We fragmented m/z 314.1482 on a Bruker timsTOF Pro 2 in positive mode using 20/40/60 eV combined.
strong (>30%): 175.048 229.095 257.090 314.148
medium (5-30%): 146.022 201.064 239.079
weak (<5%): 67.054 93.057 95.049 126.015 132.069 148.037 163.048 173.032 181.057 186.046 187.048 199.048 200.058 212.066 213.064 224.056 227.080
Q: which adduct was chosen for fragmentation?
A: [M+H]+
Q: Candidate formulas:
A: C15H18F3N3O (+2.3 ppm), C12H20ClN7O (-2.8 ppm), C15H21F2N3S (-4.8 ppm), C12H27NO4S2 (+8.9 ppm), C15H24ClN3S (+9.5 ppm); 34 CHNOPSFCl formulas within 10 ppm
Q: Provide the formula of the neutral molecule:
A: C15H18F3N3O
Q: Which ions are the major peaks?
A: 257.090 C12H12F3N2O+, 239.079 C12H10F3N2+, 229.095 C11H12F3N2+, 227.080 C11H10F3N2+, 201.064 C9H8F3N2+, 175.048 C7H6F3N2+, 163.048 C6H6F3N2+, 146.022 C6H3F3N+
Q: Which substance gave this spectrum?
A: N-cyclopropyl-1-[4-(trifluoromethyl)pyridin-2-yl]piperidine-4-carboxamide
Q: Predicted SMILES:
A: O=C(NC1CC1)C1CCN(c2cc(C(F)(F)F)ccn2)CC1
